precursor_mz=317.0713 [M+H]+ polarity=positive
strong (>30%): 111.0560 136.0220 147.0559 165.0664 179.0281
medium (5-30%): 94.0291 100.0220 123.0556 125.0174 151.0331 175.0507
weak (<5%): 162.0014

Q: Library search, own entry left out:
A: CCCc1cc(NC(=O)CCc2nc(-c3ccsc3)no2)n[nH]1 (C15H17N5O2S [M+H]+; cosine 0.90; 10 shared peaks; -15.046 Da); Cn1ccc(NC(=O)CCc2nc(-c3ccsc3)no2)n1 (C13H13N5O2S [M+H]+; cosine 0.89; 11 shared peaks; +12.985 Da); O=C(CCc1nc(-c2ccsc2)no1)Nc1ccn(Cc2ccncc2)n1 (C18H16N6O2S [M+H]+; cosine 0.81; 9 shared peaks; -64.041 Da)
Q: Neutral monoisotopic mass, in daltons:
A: 316.0630
Q: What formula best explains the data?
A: C14H12N4O3S
Q: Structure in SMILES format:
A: O=C(CCc1nc(-c2ccsc2)no1)Nc1ncccc1O
Q: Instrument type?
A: Bruker timsTOF Pro 2
Q: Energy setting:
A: 40 eV
Q: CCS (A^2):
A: 168.1
